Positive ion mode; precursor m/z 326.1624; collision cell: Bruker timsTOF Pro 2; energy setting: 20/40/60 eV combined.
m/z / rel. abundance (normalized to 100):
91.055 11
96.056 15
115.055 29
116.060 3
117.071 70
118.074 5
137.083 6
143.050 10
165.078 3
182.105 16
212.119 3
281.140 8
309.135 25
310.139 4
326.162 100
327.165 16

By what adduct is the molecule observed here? [M+H]+. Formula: C17H19N5O2. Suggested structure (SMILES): Cc1nnc2n1CC(C(N)=O)N(C(=O)C1Cc3ccccc3C1)C2. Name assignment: 7-(2,3-dihydro-1H-indene-2-carbonyl)-3-methyl-5H,6H,7H,8H-[1,2,4]triazolo[4,3-a]pyrazine-6-carboxamide.
